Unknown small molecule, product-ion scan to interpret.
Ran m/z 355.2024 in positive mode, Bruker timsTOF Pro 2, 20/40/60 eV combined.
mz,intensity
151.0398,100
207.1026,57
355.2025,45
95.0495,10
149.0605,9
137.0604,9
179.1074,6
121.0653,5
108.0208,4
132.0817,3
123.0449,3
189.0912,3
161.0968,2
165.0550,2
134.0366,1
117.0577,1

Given [M+H]+, one obtains M = 355.2024 - 1.0073 = 354.1951 Da.
formula_candidates=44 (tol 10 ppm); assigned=C21H26N2O3; error=+2.2 ppm; rdbe=10
Explaining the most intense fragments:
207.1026 C12H15O3+, loss of C9H12N2
179.1074 C11H15O2+, loss of C10H12N2O
151.0398 C8H7O3+, loss of C13H20N2
149.0605 C9H9O2+, loss of C12H18N2O
137.0604 C8H9O2+, loss of C13H18N2O
121.0653 C8H9O+, loss of C13H18N2O2
95.0495 C6H7O+, loss of C15H20N2O2
Structural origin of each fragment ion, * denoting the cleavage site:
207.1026 *C(=O)c1ccc(OC)cc1OCC(C)C
179.1074 *c1ccc(OC)cc1OCC(C)C
151.0398 *Oc1cc(OC)ccc1C(*)=O
137.0604 *COc1cc(OC)ccc1*
Formula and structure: C21H26N2O3; COc1ccc(C(=O)NCC2(c3ccccn3)CC2)c(OCC(C)C)c1
Isomers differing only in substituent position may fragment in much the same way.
